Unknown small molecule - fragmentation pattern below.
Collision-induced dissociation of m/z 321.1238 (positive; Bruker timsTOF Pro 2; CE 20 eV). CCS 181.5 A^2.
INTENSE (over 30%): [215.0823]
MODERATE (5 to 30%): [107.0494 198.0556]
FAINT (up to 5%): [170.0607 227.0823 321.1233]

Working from [M+H]+: M = 321.1238 - 1.0073 = 320.1165 Da.
Note: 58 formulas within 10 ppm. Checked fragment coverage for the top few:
C12H16N8OS -0.8 ppm, 100%
C19H16N2O3 +1.3 ppm, 100%
C16H17FN2O4 -2.2 ppm, 100%
C9H14F2N8O3 +2.6 ppm, 100%
C14H17ClN6O +4.0 ppm, 100%
Equal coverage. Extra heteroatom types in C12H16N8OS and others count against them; C19H16N2O3 stands (+1.3 ppm, RDBE 13).
Peak-by-peak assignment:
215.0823 C12H11N2O2+, loss of C7H6O
198.0556 C12H8NO2+, loss of C7H9NO
170.0607 C11H8NO+, loss of C8H9NO2
107.0494 C7H7O+, loss of C12H10N2O2; hydroxybenzyl
Proposed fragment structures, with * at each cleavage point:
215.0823 *NC(=O)c1cc(Oc2ccccc2)ccn1
198.0556 *C(=O)c1cc(Oc2ccccc2)ccn1
170.0607 *c1cc(Oc2ccccc2)ccn1
107.0494 *Cc1ccc(O)cc1
These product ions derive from O=C(NCc1ccc(O)cc1)c1cc(Oc2ccccc2)ccn1, molecular formula C19H16N2O3.
